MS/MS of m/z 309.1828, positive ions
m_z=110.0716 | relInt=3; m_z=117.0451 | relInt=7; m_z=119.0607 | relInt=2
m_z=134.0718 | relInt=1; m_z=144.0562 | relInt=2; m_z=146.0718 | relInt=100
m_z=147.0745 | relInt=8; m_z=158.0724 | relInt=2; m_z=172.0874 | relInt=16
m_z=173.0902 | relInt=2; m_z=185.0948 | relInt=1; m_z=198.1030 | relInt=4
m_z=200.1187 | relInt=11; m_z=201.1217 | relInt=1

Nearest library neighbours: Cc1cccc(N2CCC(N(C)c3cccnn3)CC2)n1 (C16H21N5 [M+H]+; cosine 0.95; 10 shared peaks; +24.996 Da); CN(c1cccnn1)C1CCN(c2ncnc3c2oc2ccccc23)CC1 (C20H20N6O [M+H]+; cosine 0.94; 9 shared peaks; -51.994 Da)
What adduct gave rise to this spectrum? [M+H]+
Which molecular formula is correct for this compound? C17H20N6
Calculated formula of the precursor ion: C17H21N6+
Give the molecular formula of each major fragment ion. 200.1187 C12H14N3+; 198.1030 C12H12N3+; 172.0874 C10H10N3+; 146.0718 C8H8N3+; 117.0451 C7H5N2+
Give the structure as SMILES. Cc1ccc(N2CCC(N(C)c3cccnn3)CC2)nc1C#N
Compound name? 3-methyl-6-{4-[methyl(pyridazin-3-yl)amino]piperidin-1-yl}pyridine-2-carbonitrile
Instrument: Bruker timsTOF Pro 2
Energy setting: 40 eV
CCS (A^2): 172.5
